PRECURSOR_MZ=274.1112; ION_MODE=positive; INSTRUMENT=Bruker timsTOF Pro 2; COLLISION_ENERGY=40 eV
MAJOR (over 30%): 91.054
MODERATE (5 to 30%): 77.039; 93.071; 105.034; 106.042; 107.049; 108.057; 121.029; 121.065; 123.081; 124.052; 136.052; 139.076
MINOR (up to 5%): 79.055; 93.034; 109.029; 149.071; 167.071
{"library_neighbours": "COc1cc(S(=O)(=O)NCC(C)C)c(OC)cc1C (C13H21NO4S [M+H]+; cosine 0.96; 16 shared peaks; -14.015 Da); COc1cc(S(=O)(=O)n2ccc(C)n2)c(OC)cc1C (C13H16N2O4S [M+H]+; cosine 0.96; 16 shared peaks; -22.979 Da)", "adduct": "[M+H]+", "neutral_mass": "273.1035", "formula": "C12H19NO4S", "precursor_ion": "C12H20NO4S+", "diagnostic_ions": "77.039 = phenyl", "rdbe": "4", "groups": "methoxy, sulfonamide, benzene ring", "smiles": "CCCNS(=O)(=O)c1cc(OC)c(C)cc1OC"}
